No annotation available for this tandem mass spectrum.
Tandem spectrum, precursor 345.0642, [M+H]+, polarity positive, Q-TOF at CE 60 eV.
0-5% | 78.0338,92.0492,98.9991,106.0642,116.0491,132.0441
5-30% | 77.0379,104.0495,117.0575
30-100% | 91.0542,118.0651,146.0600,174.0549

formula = C17H13ClN2O4
smiles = C1CC(=O)Nc2ccc(C(=O)Nc3cc(Cl)cc(C(=O)O)c3)cc21
